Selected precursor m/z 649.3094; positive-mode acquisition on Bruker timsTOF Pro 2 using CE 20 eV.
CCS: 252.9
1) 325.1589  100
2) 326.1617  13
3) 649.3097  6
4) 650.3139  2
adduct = [2M+H]+
neutral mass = 324.1508
formula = C16H24N2O3S
